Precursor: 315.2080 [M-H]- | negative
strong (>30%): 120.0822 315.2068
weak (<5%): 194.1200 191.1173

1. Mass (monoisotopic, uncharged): 316.2151
2. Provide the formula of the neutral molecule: C19H28N2O2
3. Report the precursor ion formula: C19H27N2O2-
4. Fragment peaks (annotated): 120.0822 C8H10N-
5. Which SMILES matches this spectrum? Cc1ccc(NC(=O)CN(C2CC2)C2CCCCC2O)c(C)c1
6. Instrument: Bruker timsTOF Pro 2
7. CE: 20/40/60 eV combined
8. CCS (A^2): 185.1
